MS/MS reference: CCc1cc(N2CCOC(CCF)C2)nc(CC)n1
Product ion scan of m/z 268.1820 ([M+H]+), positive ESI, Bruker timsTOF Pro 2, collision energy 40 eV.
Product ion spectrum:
major (30-100%):
248.176 [C14H22N3O+]; 268.183 [C14H23FN3O+]
moderate (5-30%):
137.106 [C8H13N2+]; 151.120; 164.119; 176.119 [C10H14N3+]; 178.135; 194.130 [C10H16N3O+]; 206.129 [C11H16N3O+]; 253.159 [C13H20FN3O+]
minor (0-5%):
136.099 [C8H12N2+]; 149.095; 162.103 [C9H12N3+]
CCS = 166.1
